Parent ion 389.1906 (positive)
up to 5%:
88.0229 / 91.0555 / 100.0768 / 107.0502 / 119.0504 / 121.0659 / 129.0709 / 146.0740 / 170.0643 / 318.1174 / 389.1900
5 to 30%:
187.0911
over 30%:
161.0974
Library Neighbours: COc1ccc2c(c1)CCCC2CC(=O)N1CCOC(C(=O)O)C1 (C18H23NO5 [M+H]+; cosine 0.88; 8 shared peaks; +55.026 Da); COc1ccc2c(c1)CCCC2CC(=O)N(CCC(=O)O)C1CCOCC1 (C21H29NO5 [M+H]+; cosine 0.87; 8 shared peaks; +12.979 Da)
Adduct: [M+H]+
Formula: C21H28N2O3S
Smiles: C1SCN(C(=O)CC2CCCc3cc(OC)ccc32)C1C(=O)NCC1CC1
Instrument: Bruker timsTOF Pro 2
Collision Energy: 20/40/60 eV combined
